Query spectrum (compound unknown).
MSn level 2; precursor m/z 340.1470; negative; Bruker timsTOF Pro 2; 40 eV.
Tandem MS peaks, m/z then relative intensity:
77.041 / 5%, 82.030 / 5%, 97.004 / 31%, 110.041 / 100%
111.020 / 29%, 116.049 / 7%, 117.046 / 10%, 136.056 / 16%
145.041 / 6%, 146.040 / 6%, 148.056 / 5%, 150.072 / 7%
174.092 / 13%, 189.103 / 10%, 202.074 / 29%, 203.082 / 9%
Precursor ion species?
[M-H]-
Neutral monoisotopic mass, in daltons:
341.1540
Fragment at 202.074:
C11H10N2O2-
Deduce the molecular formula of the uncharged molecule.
C19H20FN3O2
Putative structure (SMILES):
CC(NC(=O)NC1CCN(c2ccccc2F)C1=O)c1ccccc1
What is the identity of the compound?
3-[1-(2-fluorophenyl)-2-oxopyrrolidin-3-yl]-1-(1-phenylethyl)urea
